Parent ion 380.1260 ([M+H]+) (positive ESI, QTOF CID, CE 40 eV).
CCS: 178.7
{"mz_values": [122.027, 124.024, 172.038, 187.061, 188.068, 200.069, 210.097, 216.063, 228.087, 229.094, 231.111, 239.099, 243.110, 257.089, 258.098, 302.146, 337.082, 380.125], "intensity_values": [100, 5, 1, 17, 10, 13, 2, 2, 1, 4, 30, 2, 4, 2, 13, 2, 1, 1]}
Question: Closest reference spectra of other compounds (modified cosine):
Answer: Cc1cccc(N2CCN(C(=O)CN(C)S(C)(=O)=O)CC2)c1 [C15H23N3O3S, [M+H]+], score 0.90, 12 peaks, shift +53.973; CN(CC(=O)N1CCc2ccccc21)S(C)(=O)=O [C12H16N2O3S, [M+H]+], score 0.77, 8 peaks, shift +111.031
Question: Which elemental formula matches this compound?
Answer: C15H20F3N3O3S
Question: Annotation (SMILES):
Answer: CN(CC(=O)N1CCN(c2cccc(C(F)(F)F)c2)CC1)S(C)(=O)=O
Question: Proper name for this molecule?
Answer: N-methyl-N-(2-oxo-2-{4-[3-(trifluoromethyl)phenyl]piperazin-1-yl}ethyl)methanesulfonamide
